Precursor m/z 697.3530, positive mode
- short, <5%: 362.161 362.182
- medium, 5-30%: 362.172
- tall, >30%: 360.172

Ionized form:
[2M+Na]+
Monoisotopic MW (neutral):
337.1824
Composition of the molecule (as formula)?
C17H27N3O2S
Instrument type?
Bruker timsTOF Pro 2
CE:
20 eV
CCS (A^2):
254.1
